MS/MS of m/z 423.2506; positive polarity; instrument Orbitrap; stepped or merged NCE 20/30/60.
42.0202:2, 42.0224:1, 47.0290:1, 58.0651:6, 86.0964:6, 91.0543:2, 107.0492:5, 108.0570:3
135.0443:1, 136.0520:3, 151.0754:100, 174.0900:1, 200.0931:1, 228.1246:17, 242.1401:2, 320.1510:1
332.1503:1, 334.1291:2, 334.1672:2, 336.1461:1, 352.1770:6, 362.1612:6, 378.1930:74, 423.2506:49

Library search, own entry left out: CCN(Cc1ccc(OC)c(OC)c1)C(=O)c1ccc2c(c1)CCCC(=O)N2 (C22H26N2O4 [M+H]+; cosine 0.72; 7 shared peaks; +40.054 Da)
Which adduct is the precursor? [M+H]+
Best-fit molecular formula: C23H30N6O2
Write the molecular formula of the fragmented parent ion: C23H31N6O2+
Diagnostic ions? 107.0492 = hydroxybenzyl; 58.0651 = dimethyliminium
Translate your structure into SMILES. COc1ccc(Cc2nc3c4c(C)c(C)n(CCCN(C)C)c4ncn3n2)cc1OC
